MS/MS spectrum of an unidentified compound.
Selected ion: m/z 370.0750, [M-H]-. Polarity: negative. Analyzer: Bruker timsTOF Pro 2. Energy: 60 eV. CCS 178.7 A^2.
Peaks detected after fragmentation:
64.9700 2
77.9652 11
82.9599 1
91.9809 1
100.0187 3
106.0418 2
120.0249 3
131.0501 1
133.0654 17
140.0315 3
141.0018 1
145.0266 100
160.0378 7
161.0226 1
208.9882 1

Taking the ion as [M-H]-, the neutral mass is 370.0750 + 1.0073 = 371.0823 Da.
Searched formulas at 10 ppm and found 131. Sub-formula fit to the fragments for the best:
C14H18ClN5O3S +1.0 ppm, 100%
C10H19FN5O5PS -1.6 ppm, 100%
C12H14FN7O4S +2.9 ppm, 100%
C17H16F3NO3S +5.3 ppm, 100%
Tie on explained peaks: C17H16F3NO3S vs C14H18ClN5O3S. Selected C17H16F3NO3S at +5.3 ppm, RDBE 9.
Given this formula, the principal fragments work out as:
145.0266 C7H4F3-, loss of C10H11NO3S
133.0654 C9H9O-, loss of C8H6F3NO2S
77.9652 NO2S-, loss of C17H15F3O
Explained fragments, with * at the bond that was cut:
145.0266 *c1ccccc1C(F)(F)F
133.0654 *C1CCOc2ccccc21
77.9652 *NS(*)(=O)=O
Match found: C17H16F3NO3S / O=S(=O)(NCC1CCOc2ccccc21)c1ccccc1C(F)(F)F
